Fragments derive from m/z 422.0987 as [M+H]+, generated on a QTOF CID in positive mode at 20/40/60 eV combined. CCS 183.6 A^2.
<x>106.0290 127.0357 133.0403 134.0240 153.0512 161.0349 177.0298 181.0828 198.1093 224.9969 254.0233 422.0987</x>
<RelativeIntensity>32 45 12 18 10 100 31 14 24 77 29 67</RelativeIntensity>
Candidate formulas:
C19H17F2N3O4S (+1.5 ppm), C10H21Cl2F4N5O4 (+1.8 ppm), C10H18ClF2N7O7 (-2.4 ppm), C11H21F6N3O3S2 (-3.4 ppm); 223 CHNOPSFCl formulas within 10 ppm
Write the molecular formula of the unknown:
C19H17F2N3O4S
Deduced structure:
c1(F)cc(F)ccc1C1CCCCN1S(=O)(=O)c1ccc2[nH]c(=O)[nH]c(=O)c2c1
